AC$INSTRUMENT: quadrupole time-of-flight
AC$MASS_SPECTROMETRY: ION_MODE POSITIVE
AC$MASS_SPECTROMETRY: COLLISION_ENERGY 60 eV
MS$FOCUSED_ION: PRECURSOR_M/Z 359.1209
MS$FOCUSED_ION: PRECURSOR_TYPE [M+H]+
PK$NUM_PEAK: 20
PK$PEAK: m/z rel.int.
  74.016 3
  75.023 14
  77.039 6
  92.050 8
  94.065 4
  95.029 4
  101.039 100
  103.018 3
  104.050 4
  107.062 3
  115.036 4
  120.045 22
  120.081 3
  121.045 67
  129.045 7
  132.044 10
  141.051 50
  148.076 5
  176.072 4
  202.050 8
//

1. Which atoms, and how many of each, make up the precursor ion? C19H17F2N2O3+
2. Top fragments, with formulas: 141.051 C8H7F2+; 121.045 C8H6F+; 101.039 C8H5+
3. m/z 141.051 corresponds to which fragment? C8H7F2+
4. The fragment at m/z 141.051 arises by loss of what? C11H10N2O3
5. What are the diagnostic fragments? 77.039 = phenyl
6. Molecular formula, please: C19H16F2N2O3
7. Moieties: amide, imide, benzene ring, aryl fluoride
8. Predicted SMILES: CC(NC(=O)c1ccc(N2C(=O)CCC2=O)cc1)c1ccc(F)cc1F
9. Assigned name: N-[1-(2,4-difluorophenyl)ethyl]-4-(2,5-dioxopyrrolidin-1-yl)benzamide
